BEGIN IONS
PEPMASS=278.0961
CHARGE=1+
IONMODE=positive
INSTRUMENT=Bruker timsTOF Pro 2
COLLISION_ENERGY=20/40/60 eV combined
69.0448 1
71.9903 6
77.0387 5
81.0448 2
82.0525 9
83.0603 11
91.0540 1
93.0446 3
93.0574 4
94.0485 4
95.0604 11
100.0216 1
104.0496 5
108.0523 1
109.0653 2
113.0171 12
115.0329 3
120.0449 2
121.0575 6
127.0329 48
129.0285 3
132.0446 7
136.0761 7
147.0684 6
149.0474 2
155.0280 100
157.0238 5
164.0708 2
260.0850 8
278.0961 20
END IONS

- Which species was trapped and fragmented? [M+H]+
- Elemental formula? C13H15N3O2S
- Deduced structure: COc1ccc(NC(=O)CSc2nccn2C)cc1
